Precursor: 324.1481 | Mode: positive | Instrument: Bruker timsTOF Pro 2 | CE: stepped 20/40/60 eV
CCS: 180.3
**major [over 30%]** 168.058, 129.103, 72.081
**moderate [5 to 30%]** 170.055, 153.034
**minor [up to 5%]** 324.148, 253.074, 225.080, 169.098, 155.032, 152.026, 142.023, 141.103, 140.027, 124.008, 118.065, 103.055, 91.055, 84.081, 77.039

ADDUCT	[M+H]+
FORMULA	C16H22ClN3O2
NAME	2-[(3-chloro-4-ethylphenyl)amino]-N-[2-oxo-2-(pyrrolidin-1-yl)ethyl]acetamide
SMILES	CCc1ccc(NCC(=O)NCC(=O)N2CCCC2)cc1Cl
